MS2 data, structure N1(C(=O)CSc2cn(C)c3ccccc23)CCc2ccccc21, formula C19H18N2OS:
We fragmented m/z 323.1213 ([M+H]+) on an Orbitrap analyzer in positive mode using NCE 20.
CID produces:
mass = [202.0321,120.0805,162.0371,323.1209,174.0372,254.0618,161.0835,192.0479,204.0479,227.0408,132.0807];
relInt = [100,35,32,25,14,13,7,5,3,3,2];
annotation = ["C11H8NOS+","C8H10N+","C9H8NS+","C19H19N2OS+","C10H8NS+","","C10H11NO+","C10H10NOS+","C11H10NOS+","C13H9NOS+","C9H10N+"]
